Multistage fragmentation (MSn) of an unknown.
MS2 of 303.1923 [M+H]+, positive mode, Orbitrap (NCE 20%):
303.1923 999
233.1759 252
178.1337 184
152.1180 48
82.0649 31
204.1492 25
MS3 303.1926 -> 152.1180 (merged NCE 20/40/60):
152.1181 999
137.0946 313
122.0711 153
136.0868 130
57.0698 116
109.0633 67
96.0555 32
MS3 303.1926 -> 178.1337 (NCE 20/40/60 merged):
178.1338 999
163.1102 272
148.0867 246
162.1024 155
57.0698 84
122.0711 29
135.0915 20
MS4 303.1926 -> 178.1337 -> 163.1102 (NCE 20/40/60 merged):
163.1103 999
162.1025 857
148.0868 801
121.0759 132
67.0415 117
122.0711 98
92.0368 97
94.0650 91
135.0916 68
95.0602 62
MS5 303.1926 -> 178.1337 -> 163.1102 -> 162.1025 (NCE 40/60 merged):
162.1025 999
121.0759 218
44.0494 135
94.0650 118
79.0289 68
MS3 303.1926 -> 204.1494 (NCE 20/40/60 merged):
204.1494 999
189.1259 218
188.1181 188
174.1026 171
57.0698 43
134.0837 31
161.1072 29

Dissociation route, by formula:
C15H23N6O+ -(C7H9N3O)-> C8H14N3+
C15H23N6O+ -(C5H7N3O)-> C10H16N3+ -(CH3)-> C9H13N3+ -(H)-> C9H12N3+
C15H23N6O+ -(C3H5N3O)-> C12H18N3+
{"formula": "C15H22N6O", "smiles": "CC(C)(C)c1ccc(N2CCN(Cc3ncon3)CC2)nn1"}
